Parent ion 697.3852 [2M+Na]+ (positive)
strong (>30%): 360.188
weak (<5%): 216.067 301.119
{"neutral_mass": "337.1977", "formula": "C15H26F3N3O2", "instrument": "Bruker timsTOF Pro 2", "collision_energy": "40 eV", "ccs": "250.2"}
